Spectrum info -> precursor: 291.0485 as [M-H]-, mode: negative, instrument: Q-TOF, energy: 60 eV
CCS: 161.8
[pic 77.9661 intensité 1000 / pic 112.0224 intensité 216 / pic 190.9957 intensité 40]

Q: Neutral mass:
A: 292.0551
Q: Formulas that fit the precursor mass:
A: C10H16N2O4S2 (+2.1 ppm), C13H15F3S2 (-3.3 ppm), C9H11F2N4O3P (+7.2 ppm); 61 CHNOPSFCl formulas within 10 ppm
Q: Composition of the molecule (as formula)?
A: C10H16N2O4S2
Q: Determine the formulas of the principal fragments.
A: 190.9957 C5H7N2O2S2-, 112.0224 C5H6NS-, 77.9661 NO2S-
Q: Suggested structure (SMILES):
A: CCc1ncc(S(=O)(=O)NC(C(=O)O)C(C)C)s1
